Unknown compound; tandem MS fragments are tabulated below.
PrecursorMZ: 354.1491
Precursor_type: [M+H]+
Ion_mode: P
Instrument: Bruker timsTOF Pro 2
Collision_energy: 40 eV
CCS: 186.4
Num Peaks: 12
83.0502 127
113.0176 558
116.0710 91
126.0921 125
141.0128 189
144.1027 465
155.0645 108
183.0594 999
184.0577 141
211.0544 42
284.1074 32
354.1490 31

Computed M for [M+H]+: 354.1491 - 1.0073 = 353.1418
With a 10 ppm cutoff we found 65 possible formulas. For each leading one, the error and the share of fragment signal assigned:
C16H23N3O4S +2.5 ppm, 100%
C12H22F2N5O3P -2.9 ppm, 97%
C11H24ClN7O2S +5.0 ppm, 100%
C10H24N7O3PS +5.5 ppm, 100%
Fragment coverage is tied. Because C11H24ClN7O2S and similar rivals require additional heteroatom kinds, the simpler C16H23N3O4S is chosen (+2.5 ppm; RDBE 7).
Working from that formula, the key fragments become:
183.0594 C8H11N2OS+, loss of C8H13NO3
144.1027 C7H14NO2+, loss of C9H10N2O2S
141.0128 C5H5N2OS+, loss of C11H19NO3
113.0176 C4H5N2S+, loss of C12H19NO4
83.0502 C5H7O+, loss of C11H17N3O3S
Interpreted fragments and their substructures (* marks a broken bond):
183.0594 *Cc1csc(NC(=O)C(C)C)n1
144.1027 *N1CCOCC12CCOC2
113.0176 *Cc1csc(N*)n1
83.0502 *CC1(*)CCOC1
Taken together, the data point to CC(C)C(=O)Nc1nc(CC(=O)N2CCOCC23CCOC3)cs1 (C16H23N3O4S).
